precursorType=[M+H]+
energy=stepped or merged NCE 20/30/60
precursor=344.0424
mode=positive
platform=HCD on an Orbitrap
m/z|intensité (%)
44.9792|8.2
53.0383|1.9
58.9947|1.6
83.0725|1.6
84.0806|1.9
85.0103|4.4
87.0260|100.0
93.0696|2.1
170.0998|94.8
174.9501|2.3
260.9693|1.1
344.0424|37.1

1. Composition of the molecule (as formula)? C13H18BrN3OS
2. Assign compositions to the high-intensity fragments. 170.0998 C9H16NS+, 87.0260 C4H7S+, 44.9792 CHS+
3. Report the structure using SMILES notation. Brc1cnc(OC2CCN(C3CCSC3)CC2)nc1
